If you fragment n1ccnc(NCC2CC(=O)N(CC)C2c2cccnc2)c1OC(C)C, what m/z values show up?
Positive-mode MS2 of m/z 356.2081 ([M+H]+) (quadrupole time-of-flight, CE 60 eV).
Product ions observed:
92.0504=18 "C6H6N+", 97.0405=39 "C4H5N2O+", 117.0580=26 "C8H7N+", 118.0658=100 "C8H8N+", 124.0512=98 "C5H6N3O+", 130.0660=28 "C9H8N+", 146.0616=25 "C9H8NO+", 191.1188=20 "C11H15N2O+"
CCS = 190.1
